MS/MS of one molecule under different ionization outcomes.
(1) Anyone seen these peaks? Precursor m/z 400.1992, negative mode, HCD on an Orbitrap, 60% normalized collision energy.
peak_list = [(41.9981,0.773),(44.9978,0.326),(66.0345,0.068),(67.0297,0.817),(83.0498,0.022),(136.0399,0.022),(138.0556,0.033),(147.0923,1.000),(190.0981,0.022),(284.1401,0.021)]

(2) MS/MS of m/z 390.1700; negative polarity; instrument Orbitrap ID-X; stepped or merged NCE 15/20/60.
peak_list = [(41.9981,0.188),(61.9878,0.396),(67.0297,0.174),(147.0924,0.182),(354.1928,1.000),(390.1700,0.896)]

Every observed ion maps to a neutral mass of 355.2010 from 400.1992 as [M+HCOO]-, 355.2006 from 390.1700 as [M+Cl]-.
Formula: C19H25N5O2
Fragments: from the [M+HCOO]- precursor, 147.0923 C9H11N2-; 138.0556 C7H8NO2-; 67.0297 C3H3N2-; 66.0345 C4H4N-; 41.9981 CNO-
Smiles: Cc1nc(C2CC2)nc(C)c1C(=O)NC1CC(Cn2cccn2)CC1O
